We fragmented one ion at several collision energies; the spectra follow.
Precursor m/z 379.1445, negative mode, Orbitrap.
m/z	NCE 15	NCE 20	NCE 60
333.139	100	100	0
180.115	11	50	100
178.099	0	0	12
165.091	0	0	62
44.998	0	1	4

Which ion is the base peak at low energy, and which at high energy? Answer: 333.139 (C16H21N4O2S-) and 180.115 (C9H14N3O-), respectively.
Selected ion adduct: [M+HCOO]-. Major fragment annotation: 333.139 C16H21N4O2S-; 180.115 C9H14N3O-; 178.099 C9H12N3O-. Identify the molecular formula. C16H22N4O2S. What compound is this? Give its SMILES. CC(NC(=O)Nc1cc(C2CCCOC2)nn1C)c1cccs1.
